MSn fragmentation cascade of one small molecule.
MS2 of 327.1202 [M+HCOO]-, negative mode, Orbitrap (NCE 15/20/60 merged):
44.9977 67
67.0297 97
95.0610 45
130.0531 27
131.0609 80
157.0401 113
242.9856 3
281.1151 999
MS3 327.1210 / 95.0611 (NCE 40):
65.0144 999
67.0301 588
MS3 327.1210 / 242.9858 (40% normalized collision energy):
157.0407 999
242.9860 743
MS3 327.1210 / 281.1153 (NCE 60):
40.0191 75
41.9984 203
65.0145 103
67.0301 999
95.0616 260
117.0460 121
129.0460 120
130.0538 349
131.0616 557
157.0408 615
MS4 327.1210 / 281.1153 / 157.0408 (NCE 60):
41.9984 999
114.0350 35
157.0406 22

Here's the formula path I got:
C15H15N6O3-, minus C10H8N4O3 gives C5H7N2-
C15H15N6O3-, minus CH2O2 gives C14H13N6O-
FORMULA	C14H14N6O
SMILES	CCn1cc(C(=O)Nc2ccc(-n3ccnn3)cc2)cn1
